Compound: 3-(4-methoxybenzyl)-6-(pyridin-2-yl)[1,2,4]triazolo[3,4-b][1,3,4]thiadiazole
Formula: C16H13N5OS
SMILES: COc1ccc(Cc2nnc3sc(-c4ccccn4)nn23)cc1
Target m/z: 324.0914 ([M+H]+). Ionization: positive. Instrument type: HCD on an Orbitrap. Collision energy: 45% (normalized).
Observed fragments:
78.034 0.03 C5H4N+
83.990 1.00
96.044 0.08
105.044 0.10
121.065 0.74 C8H9O+
122.006 0.20
216.034 0.32 C9H6N5S+
324.091 0.10 C16H14N5OS+
